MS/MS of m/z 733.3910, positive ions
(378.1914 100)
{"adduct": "[2M+Na]+", "formula": "C19H25N5O2", "instrument": "Bruker timsTOF Pro 2", "collision_energy": "60 eV", "ccs": "271.1"}
